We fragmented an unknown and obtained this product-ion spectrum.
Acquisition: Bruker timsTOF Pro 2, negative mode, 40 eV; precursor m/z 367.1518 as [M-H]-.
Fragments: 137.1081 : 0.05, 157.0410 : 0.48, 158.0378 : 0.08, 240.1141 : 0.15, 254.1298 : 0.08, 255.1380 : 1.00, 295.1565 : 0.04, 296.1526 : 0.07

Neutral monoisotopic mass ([M-H]-): 367.1518 + 1.0073 = 368.1591 Da
Elemental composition C18H20N6O3 (-1.7 ppm, RDBE 12), picked from 79 formulas within 10 ppm.
Can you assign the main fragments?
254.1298 C15H16N3O-, loss of C3H3N3O2
240.1141 C14H14N3O-, loss of C4H5N3O2
158.0378 C8H4N3O-, loss of C10H15N3O2
157.0410 C9H5N2O-, loss of C9H14N4O2
137.1081 C8H13N2-, loss of C10H6N4O3
Which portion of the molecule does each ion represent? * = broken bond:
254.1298 *c1cccc(NC(=O)c2cc(C(C)(C)C)nn2C)c1
137.1081 *c1cc(C(C)(C)C)nn1C
The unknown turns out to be 1-[3-(3-tert-butyl-1-methyl-1H-pyrazole-5-amido)phenyl]-1H-1,2,3-triazole-4-carboxylic acid; its formula is C18H20N6O3 and its SMILES is Cn1nc(C(C)(C)C)cc1C(=O)Nc1cccc(-n2cc(C(=O)O)nn2)c1.
